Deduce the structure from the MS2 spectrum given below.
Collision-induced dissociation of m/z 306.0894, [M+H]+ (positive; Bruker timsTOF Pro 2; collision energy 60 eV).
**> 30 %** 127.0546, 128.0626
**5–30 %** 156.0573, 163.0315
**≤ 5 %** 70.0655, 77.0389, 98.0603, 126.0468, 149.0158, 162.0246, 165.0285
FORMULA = C16H16ClNO3
SMILES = O=C(O)C1CCN(C(=O)C2C3Cc4cc(Cl)ccc4C32)C1
